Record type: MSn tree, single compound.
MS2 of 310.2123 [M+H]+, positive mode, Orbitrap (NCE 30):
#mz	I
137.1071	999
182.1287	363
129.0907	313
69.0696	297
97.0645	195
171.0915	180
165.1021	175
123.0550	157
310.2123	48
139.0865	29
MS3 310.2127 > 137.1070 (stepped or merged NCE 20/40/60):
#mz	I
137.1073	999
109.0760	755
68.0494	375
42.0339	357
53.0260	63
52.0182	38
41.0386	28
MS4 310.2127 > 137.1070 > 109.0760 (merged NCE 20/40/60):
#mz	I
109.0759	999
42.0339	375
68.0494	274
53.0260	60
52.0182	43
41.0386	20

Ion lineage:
C16H28N3O3+ -(C8H15NO3)-> C8H13N2+ -(C2H4)-> C6H9N2+
- what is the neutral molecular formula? C16H27N3O3
- Structure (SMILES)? CCn1nc(C)c(CC(=O)NC(C)(C)CCC(=O)OC)c1C
